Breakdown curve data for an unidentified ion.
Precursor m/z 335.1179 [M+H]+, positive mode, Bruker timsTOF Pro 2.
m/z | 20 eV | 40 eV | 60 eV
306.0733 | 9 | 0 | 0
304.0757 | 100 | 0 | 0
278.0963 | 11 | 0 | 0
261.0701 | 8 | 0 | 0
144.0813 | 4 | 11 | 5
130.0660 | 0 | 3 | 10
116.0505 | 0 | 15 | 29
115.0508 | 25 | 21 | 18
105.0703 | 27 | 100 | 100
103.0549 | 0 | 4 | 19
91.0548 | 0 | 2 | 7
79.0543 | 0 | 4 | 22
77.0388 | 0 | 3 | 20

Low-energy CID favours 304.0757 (C14H14N3O3S+), whereas high-energy CID favours 105.0703 (C8H9+).
Write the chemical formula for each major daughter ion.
304.0757 C14H14N3O3S+, 278.0963 C13H16N3O2S+, 115.0508 C4H7N2O2+, 105.0703 C8H9+, 103.0549 C8H7+, 79.0543 C6H7+, 77.0388 C6H5+
State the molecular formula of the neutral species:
C15H18N4O3S
Q: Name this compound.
3-methyl-1-(2-{[5-(2-phenylpropyl)-1,3,4-oxadiazol-2-yl]sulfanyl}acetyl)urea
Assigned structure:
c1ccccc1C(C)Cc1nnc(SCC(=O)NC(=O)NC)o1
